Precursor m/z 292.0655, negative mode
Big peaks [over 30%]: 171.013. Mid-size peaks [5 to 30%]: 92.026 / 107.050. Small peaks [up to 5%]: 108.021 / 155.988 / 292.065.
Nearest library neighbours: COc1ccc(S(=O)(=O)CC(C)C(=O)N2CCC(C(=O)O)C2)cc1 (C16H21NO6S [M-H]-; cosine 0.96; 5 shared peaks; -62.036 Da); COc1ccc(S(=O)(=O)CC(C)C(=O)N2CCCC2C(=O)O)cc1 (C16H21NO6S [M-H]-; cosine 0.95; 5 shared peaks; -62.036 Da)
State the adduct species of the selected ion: [M-H]-
What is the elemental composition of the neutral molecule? C14H15NO4S
Which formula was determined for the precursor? C14H14NO4S-
Peak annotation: 171.013 C7H7O3S-; 155.988 C6H4O3S-; 107.050 C7H7O-; 92.026 C6H4O-
Deduced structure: O=S(=O)(Nc1ccc(C)cc1O)c1ccc(OC)cc1
Instrument: Bruker timsTOF Pro 2
Energy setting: 20/40/60 eV combined
Collision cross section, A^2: 166.9
